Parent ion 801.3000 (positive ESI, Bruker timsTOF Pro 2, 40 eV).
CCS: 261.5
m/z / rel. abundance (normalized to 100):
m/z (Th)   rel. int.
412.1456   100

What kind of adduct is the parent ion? [2M+Na]+. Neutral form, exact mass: 389.1551. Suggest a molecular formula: C20H21F2N3O3.
